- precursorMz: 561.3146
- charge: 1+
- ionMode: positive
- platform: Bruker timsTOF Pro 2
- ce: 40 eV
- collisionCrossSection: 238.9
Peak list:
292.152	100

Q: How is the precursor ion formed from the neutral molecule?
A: [2M+Na]+
Q: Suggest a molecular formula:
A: C14H23NO4
Q: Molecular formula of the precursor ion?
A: C28H46N2NaO8+
Q: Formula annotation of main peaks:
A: 292.152 C14H23NNaO4+
